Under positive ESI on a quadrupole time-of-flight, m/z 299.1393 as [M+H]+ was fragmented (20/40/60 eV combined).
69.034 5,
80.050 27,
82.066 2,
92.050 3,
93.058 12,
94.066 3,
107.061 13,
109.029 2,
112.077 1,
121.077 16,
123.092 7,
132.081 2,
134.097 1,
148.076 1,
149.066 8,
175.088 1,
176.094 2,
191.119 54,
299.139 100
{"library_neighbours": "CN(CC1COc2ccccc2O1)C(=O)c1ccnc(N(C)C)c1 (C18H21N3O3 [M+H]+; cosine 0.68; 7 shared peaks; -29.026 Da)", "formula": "C17H18N2O3", "smiles": "O=C(C1Oc2ccccc2OC1C)N(C)Cc1ccncc1", "name": "N,3-dimethyl-N-[(pyridin-4-yl)methyl]-2,3-dihydro-1,4-benzodioxine-2-carboxamide"}
